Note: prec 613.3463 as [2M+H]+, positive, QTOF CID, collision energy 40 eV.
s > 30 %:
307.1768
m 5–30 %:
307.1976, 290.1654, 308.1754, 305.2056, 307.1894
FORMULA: C15H22N4O3
